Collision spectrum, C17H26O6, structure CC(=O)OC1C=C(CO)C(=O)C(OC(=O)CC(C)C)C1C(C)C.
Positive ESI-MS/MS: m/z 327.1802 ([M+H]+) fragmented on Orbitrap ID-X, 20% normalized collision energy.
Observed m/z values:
mz,intensity,formula
165.091,100,C10H13O2+
123.044,34,C7H7O2+
85.064,19,C5H9O+
207.102,18,C12H15O3+
137.096,15,C9H13O+
57.070,10,C4H9+
